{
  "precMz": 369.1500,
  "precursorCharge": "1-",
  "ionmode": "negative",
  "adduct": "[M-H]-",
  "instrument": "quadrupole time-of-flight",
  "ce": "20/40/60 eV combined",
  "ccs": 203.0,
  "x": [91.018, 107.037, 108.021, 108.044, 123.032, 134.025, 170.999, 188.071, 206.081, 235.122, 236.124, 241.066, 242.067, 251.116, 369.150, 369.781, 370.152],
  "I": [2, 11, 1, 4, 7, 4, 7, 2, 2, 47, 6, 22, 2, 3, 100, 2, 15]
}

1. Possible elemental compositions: C20H25F3OS (-1.5 ppm), C10H24ClFN10S (-1.6 ppm), C17H26N2O5S (+2.8 ppm), C11H24F5N4O2P (+4.2 ppm), C15H26N6OS2 (-9.9 ppm); 82 CHNOPSFCl formulas within 10 ppm
2. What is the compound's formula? C17H26N2O5S
3. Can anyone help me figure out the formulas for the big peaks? 241.066 C10H13N2O3S-, 170.999 C6H5NO3S-, 134.025 C7H4NO2-
4. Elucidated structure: CCOC(C(=O)Nc1cc(S(=O)(=O)N2CCCC2)ccc1O)C(C)C
5. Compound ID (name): 2-ethoxy-N-[2-hydroxy-5-(pyrrolidine-1-sulfonyl)phenyl]-3-methylbutanamide
